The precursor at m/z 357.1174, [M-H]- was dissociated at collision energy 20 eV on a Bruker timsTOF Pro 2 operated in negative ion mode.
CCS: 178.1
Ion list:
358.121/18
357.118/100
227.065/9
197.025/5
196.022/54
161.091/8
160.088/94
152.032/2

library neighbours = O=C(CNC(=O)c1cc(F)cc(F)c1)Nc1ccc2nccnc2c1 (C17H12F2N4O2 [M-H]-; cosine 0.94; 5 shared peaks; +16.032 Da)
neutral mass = 358.1241
formula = C18H16F2N4O2
precursor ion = C18H15F2N4O2-
groups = amide, benzene ring, imidazole, aryl fluoride
smiles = CN(Cc1nc2ccccc2[nH]1)C(=O)CNC(=O)c1cc(F)cc(F)c1
name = N-[(1H-1,3-benzodiazol-2-yl)methyl]-2-[(3,5-difluorophenyl)formamido]-N-methylacetamide
